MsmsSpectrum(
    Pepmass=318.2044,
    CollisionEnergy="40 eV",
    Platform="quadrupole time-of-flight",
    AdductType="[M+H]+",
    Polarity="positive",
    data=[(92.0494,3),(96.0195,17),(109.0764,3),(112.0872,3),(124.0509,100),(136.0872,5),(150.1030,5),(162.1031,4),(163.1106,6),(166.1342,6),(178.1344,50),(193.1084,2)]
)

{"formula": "C15H23N7O", "smiles": "CCn1ncc(C(=O)N2CCCCC2c2n[nH]c(C(C)C)n2)n1"}
